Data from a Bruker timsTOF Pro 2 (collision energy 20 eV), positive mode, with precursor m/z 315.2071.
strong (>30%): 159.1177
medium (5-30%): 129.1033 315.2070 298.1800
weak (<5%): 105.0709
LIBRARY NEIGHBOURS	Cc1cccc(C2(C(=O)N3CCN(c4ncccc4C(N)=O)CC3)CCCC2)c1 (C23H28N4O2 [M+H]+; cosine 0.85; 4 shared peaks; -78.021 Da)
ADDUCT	[M+H]+
FORMULA	C19H26N2O2
SMILES	Cc1cccc(C2(C(=O)N3CCCC(C(N)=O)C3)CCCC2)c1
